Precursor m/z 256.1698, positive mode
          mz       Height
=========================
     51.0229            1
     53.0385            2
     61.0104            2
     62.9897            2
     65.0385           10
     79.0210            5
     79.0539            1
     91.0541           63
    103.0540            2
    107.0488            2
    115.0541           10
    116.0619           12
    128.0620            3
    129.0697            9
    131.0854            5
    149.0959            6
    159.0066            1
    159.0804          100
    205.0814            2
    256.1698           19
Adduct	[M+H-H2O]+
Formula	C17H23NO2
Precursor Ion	C17H22NO+
Fragments	159.0804 C11H11O+; 116.0619 C9H8+; 91.0541 C7H7+
Smiles	CC1(O)CCCN(C(=O)c2ccc3c(c2)CCCC3)C1
Instrument	Orbitrap ID-X, MSn scans merged into one pseudo-MS2
Collision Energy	stepped or merged NCE 20/30/40/60
